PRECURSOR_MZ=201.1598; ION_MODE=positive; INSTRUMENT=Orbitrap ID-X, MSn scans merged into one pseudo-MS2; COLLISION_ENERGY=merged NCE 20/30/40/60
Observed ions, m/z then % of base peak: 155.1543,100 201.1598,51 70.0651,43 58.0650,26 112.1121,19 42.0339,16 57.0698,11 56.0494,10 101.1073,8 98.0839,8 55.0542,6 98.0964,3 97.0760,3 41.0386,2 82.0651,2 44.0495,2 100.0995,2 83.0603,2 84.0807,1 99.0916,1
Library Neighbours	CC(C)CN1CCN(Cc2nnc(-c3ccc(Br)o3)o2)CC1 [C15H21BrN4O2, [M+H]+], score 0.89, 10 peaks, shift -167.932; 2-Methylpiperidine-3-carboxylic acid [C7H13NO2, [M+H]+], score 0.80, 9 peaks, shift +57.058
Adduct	[M+H]+
Formula	C10H20N2O2
Precursor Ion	C10H21N2O2+
Fragments	155.1543 C9H19N2+; 70.0651 C4H8N+; 58.0650 C3H8N+
Diagnostic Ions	57.0698 = butyl cation
Smiles	N1(C)CCN(C(C(=O)O)C(C)C)CC1
